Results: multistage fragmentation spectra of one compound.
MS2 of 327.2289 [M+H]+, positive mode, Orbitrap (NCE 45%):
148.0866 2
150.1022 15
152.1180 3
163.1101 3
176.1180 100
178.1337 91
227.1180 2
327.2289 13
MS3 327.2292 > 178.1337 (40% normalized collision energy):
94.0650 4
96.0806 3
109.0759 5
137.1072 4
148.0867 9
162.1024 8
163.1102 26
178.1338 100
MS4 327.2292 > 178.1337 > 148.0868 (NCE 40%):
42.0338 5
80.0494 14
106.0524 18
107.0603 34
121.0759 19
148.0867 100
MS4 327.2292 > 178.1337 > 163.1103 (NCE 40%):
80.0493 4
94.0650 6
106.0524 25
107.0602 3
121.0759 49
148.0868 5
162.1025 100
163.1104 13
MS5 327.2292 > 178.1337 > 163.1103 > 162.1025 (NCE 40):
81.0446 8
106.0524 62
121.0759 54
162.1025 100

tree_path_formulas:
C18H27N6+ -(C8H11N3)-> C10H16N3+ -(C2H6)-> C8H10N3+
C18H27N6+ -(C8H11N3)-> C10H16N3+ -(CH3)-> C9H13N3+ -(H)-> C9H12N3+
Molecular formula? C18H26N6
Any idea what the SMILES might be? CCc1c(C)nc(C)nc1N1CCN(c2nc(C)cc(C)n2)CC1
